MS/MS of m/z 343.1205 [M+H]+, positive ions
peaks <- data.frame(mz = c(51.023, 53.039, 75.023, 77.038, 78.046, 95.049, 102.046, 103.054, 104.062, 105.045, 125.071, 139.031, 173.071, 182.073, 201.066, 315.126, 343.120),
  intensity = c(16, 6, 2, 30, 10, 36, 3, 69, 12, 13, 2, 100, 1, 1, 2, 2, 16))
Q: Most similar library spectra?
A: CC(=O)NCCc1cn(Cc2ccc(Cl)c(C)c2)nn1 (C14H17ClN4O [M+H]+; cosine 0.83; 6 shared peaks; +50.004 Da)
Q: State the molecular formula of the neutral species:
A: C19H19ClN2O2
Q: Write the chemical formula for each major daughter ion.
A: 139.031 C8H8Cl+, 103.054 C8H7+, 77.038 C6H5+
Q: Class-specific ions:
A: 77.038 = phenyl
Q: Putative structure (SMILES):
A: Cc1ccc(N2C(=O)CC(NCCc3ccc(Cl)cc3)C2=O)cc1
Q: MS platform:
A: Orbitrap ID-X, MSn scans merged into one pseudo-MS2
Q: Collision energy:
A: NCE 20/30/40/60 merged
